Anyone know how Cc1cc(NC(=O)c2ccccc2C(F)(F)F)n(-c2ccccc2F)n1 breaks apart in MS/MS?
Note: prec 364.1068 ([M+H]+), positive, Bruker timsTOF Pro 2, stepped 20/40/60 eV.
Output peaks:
Masse 364.109, Int. 999 C18H14F4N3O+; Masse 344.102, Int. 205 C18H13F3N3O+; Masse 304.089, Int. 34 C18H11FN3O+; Masse 289.066, Int. 27; Masse 263.062, Int. 24 C16H8FN2O+; Masse 193.079, Int. 28; Masse 175.067, Int. 23; Masse 173.022, Int. 556 C8H4F3O+; Masse 145.027, Int. 465; Masse 134.041, Int. 43
